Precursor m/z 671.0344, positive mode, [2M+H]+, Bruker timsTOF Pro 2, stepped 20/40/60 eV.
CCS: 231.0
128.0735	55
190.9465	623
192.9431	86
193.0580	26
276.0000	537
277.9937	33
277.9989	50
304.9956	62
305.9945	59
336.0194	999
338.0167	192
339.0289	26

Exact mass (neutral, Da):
335.0127
Assigned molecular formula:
C13H12Cl2FNO4
Common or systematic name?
methyl (2S,4R)-1-(2,4-dichloro-5-fluorobenzoyl)-4-hydroxypyrrolidine-2-carboxylate
Which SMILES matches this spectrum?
COC(=O)C1CC(O)CN1C(=O)c1cc(F)c(Cl)cc1Cl
